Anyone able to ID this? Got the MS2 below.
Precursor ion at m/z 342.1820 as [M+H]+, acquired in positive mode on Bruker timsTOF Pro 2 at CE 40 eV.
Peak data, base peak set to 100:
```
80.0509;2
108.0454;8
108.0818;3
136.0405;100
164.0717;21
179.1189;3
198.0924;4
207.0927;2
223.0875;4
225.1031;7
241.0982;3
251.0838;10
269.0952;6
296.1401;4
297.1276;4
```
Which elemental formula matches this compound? C19H23N3O3
Best-matching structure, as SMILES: CCNC(=O)c1ccc(C)c(NC(=O)c2ccc(C)nc2OCC)c1
